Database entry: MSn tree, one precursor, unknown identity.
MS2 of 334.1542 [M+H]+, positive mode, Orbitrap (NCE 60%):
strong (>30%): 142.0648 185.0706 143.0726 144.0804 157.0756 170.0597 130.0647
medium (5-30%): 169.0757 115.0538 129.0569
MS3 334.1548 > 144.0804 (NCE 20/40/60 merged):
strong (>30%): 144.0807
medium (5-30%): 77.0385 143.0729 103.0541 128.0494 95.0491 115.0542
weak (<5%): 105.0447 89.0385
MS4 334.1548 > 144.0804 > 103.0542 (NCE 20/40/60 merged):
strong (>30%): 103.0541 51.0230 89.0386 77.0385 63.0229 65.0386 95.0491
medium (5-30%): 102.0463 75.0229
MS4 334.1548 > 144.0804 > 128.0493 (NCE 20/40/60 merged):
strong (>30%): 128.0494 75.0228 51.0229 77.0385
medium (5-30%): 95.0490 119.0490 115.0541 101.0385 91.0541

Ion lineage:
C20H20N3O2+ -(C10H10N2O2)-> C10H10N+ -(C2H3N)-> C8H7+
C20H20N3O2+ -(C10H10N2O2)-> C10H10N+ -(CH4)-> C9H6N+
formula	C20H19N3O2
smiles	CCOc1ccccc1C=NNC(=O)c1cc2ccccc2nc1C
name	N'-(2-ethoxybenzylidene)-2-methyl-3-quinolinecarbohydrazide
